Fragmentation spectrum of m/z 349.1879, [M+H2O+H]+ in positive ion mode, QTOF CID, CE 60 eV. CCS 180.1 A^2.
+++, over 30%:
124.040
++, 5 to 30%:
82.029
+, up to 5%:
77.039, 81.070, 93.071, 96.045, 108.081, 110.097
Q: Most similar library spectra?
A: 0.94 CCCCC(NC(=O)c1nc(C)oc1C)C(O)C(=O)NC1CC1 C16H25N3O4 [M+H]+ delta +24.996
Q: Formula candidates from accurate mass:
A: C17H22N4O3 (+2.6 ppm), C13H27FO8 (+3.2 ppm), C11H24F2N4O5 (-4.3 ppm), C12H20F2N8O (-8.3 ppm); 38 CHNOPSFCl formulas within 10 ppm
Q: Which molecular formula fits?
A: C17H22N4O3
Q: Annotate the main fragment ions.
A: 124.040 C6H6NO2+, 110.097 C7H12N+, 96.045 C5H6NO+, 82.029 C4H4NO+
Q: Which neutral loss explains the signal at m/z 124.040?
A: C11H19N3O2
Q: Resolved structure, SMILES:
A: CCc1nnc(C23CCCC2CN(C(=O)c2nc(C)oc2C)C3)o1
